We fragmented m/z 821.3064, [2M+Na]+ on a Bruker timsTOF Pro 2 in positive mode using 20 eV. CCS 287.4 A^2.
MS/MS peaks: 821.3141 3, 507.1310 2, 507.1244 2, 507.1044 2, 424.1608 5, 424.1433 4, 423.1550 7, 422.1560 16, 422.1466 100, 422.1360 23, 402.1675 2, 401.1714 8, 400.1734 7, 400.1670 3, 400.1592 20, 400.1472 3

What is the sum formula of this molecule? C24H21N3O3. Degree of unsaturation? 16.
